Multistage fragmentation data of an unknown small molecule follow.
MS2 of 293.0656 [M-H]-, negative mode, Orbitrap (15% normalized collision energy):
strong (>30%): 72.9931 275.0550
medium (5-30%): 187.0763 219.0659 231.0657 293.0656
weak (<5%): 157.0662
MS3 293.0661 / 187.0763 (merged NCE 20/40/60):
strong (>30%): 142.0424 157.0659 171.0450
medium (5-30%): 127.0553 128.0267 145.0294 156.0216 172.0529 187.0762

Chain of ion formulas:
C14H13O7-, minus C2H2O5 gives C12H11O2-
FORMULA	C14H14O7
CLASS	Phenylpropanoids and polyketides / Isocoumarins and derivatives
SMILES	COc1cc(OC)c2c(=O)oc(CC(O)C(=O)O)cc2c1
